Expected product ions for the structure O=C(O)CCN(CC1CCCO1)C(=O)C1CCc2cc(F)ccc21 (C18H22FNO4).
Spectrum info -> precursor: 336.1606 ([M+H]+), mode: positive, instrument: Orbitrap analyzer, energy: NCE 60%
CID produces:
- tall: 135.0600
- medium: 70.0648; 85.0644; 114.0909; 115.0538
- short: 67.0539; 133.0444
